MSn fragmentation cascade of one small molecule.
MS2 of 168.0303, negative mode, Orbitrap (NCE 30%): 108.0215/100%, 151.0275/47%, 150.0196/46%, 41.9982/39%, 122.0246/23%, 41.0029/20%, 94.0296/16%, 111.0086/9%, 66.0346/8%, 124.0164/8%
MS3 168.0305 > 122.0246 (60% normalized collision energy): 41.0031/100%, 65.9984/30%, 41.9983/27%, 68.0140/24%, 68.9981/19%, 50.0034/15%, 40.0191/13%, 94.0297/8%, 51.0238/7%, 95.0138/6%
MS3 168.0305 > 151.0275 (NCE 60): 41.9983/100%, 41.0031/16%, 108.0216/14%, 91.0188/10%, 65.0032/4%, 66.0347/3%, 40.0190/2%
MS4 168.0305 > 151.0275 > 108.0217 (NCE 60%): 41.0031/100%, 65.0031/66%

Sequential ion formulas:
C7H6NO4- -(CH2O2)-> C6H4NO2-
C7H6NO4- -(HO)-> C7H5NO3- -(CHNO)-> C6H4O2-
State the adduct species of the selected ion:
[M-H]-
Elemental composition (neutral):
C7H7NO4
Class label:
Benzenoids > Benzene and substituted derivatives > Benzoic acids and derivatives
Title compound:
Didox
2D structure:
c1(O)ccc(C(=O)NO)cc1O
